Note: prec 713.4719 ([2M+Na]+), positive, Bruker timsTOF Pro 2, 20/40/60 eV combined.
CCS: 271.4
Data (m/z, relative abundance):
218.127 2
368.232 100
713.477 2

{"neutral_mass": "345.2416", "formula": "C20H31N3O2", "fragments": "368.232 C20H31N3NaO2+", "rdbe": "7", "smiles": "C1(=CC(=O)NCC2CCOC2c2nccn2CC)CCC(C)(C)CC1", "name": "2-(4,4-dimethylcyclohexylidene)-N-{[(2R,3S)-2-(1-ethyl-1H-imidazol-2-yl)oxolan-3-yl]methyl}acetamide"}
